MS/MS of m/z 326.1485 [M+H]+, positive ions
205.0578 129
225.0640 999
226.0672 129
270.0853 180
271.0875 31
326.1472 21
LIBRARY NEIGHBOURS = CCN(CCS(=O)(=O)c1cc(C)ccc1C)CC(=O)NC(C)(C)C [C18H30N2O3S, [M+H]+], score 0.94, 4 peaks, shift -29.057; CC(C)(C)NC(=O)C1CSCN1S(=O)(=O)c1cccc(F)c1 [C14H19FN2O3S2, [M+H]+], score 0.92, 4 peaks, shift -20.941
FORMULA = C16H18F3N3O
PRECURSOR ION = C16H19F3N3O+
RDBE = 8
GROUPS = amide; benzene ring; pyridine; trifluoromethyl
SMILES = CC(C)(C)NC(=O)CNc1cc(C(F)(F)F)nc2ccccc12
NAME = N-tert-butyl-2-{[2-(trifluoromethyl)quinolin-4-yl]amino}acetamide
INSTRUMENT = Bruker timsTOF Pro 2
COLLISION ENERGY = 40 eV
CCS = 179.2
